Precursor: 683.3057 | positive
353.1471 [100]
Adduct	[2M+Na]+
Formula	C18H22N2O4
Fragments	353.1471 C18H22N2NaO4+
Instrument	Bruker timsTOF Pro 2
Collision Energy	20/40/60 eV combined
Ccs	253.3
